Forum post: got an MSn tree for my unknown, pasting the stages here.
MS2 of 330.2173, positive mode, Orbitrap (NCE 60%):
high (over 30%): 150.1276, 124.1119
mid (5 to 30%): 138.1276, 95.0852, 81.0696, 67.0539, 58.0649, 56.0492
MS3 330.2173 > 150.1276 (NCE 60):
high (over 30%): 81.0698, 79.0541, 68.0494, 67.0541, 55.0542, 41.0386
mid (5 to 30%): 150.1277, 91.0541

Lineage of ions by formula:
C19H28N3O2+ -(C9H12N2O2)-> C10H16N+
ADDUCT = [M+H]+
FORMULA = C19H27N3O2
SMILES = CCOc1ccc(NC(=O)N2CC(N3CC4CCCC4C3)C2)cc1
